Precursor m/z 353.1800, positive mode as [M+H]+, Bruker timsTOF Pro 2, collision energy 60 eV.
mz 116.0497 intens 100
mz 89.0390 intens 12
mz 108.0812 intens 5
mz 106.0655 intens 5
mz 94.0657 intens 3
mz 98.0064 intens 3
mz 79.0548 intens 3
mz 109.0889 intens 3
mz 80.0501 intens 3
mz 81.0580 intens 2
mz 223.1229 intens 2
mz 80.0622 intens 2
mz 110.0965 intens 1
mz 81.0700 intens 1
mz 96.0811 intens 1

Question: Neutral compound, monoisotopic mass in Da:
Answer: 352.1722
Question: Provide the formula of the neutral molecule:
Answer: C20H24N4S
Question: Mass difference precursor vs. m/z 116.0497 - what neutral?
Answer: C12H19N3S
Question: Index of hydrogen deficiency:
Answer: 11
Question: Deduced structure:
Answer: C(c1ccc(C#N)cc1)N1CCC2(CC1)CC2N(C)Cc1nccs1
